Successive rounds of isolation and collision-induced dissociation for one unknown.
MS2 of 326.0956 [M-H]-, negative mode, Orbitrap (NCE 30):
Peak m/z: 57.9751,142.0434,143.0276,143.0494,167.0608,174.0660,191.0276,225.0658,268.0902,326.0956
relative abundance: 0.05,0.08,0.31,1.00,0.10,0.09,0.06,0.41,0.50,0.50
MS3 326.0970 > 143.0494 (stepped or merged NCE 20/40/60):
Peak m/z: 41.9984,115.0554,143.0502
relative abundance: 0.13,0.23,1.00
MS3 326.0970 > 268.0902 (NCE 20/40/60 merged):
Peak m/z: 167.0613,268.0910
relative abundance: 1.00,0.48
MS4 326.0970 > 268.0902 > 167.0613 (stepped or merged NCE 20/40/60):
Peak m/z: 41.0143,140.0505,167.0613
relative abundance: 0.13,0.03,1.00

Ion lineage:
C17H16N3O2S- -(C7H9N3OS)-> C10H7O-
C17H16N3O2S- -(C2H2O2)-> C15H14N3S-
{"formula": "C17H17N3O2S", "smiles": "CC(C)c1nnc(NC(=O)COc2ccc3ccccc3c2)s1"}
